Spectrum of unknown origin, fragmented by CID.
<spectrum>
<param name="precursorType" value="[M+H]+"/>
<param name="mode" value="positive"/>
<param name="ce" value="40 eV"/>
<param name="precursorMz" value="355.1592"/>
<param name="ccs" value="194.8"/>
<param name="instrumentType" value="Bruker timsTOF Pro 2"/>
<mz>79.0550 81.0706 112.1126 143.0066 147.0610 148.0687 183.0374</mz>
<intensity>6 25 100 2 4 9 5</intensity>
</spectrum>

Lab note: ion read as [M+H]+, so M = 355.1592 - 1.0073 = 354.1519 Da.
Mass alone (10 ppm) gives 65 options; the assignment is C18H24ClFN2O2, error +2.5 ppm, RDBE 7.
What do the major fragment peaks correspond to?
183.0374 C10H9ClF+, loss of C8H16N2O2
148.0687 C10H9F+, loss of C8H16ClN2O2
147.0610 C10H8F+, loss of C8H17ClN2O2
112.1126 C7H14N+, loss of C11H11ClFNO2
81.0706 C6H9+, loss of C12H16ClFN2O2
Our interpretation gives 3-[3-(3-chloro-4-fluorophenyl)cyclobutyl]-1-[(1-hydroxycyclopentyl)methyl]-1-methylurea (C18H24ClFN2O2): CN(CC1(O)CCCC1)C(=O)NC1CC(c2ccc(F)c(Cl)c2)C1
